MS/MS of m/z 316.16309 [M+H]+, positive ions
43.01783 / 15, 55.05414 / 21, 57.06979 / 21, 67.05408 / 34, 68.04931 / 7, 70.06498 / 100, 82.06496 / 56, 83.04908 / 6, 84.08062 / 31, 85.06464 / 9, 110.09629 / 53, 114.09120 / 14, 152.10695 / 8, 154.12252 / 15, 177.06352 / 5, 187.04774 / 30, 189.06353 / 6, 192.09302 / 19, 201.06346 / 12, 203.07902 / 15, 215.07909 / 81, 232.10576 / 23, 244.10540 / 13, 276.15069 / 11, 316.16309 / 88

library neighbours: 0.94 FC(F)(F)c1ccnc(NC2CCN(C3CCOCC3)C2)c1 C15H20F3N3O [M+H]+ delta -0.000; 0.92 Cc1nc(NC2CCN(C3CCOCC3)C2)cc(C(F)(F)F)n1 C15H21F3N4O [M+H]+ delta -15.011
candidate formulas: C15H20F3N3O (-0.1 ppm), C10H26FN5OS2 (-1.5 ppm), C17H24ClF2N (-2.3 ppm); 16 CHNOPSFCl formulas within 5 ppm
formula: C15H20F3N3O
fragments: 215.07909 C10H10F3N2+, 82.06496 C5H8N+, 70.06498 C4H8N+
smiles: FC(F)(F)c1cccnc1NC1CCN(C2CCOCC2)C1
instrument: Orbitrap ID-X
collision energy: NCE 45
